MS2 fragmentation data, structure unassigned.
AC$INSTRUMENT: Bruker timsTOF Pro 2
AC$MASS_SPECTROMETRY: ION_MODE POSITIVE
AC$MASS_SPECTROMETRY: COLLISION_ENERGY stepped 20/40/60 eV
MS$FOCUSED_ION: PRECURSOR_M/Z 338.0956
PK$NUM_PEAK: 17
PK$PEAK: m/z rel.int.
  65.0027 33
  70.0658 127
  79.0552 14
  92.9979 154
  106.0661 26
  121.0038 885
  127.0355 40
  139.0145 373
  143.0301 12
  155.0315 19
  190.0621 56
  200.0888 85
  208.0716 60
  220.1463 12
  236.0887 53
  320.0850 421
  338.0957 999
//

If [M+H]+ is correct, the neutral compound is 338.0956 - 1.0073 = 337.0883 Da.
The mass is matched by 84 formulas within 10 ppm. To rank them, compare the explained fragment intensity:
C10H11N9O5 0.0 ppm, 100%
C12H14F3N3O5 -0.7 ppm, 100%
C15H13F2N3O4 +2.7 ppm, 100%
C13H15F4N3OS +3.3 ppm, 100%
Fragment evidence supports C15H13F2N3O4 and C10H11N9O5 equally; accepted formula C15H13F2N3O4 at +2.7 ppm with RDBE 10.
Working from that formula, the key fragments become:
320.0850 C15H12F2N3O3+, loss of water (H2O)
208.0716 C9H10N3O3+, loss of C6H4F2O
200.0888 C10H12F2NO+, loss of C5H2N2O3
121.0038 C5HN2O2+, loss of C10H13F2NO2
70.0658 C4H8N+, loss of C11H6F2N2O4; pyrrolinium (proline/pyrrolidine immonium)
Confirmed: c1c(C(=O)N2CCC(Oc3cc(F)cc(F)c3)C2)n[nH]c1C(=O)O (C15H13F2N3O4).
